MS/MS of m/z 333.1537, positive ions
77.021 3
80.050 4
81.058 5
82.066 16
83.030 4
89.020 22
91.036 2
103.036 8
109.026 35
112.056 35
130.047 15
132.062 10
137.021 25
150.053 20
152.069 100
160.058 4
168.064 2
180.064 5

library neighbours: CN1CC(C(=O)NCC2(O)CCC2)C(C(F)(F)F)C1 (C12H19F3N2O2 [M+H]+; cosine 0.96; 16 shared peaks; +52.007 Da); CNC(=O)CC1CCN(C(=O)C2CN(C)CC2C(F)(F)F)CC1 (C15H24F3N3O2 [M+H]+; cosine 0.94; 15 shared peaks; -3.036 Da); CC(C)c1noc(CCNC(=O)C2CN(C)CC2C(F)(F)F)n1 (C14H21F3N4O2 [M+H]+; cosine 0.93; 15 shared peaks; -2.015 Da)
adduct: [M+H]+
neutral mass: 332.1460
candidate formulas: C14H19F3N4O2 (+1.2 ppm), C15H24O8 (-2.1 ppm), C9H22F2N6O3S (+6.6 ppm), C8H22ClFN8O3 (-7.0 ppm); 51 CHNOPSFCl formulas within 10 ppm
formula: C14H19F3N4O2
smiles: FC(F)(F)C1CN(C)CC1C(=O)NC1(c2noc(C)n2)CCC1
instrument: Bruker timsTOF Pro 2
collision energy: 60 eV
ccs: 174.7
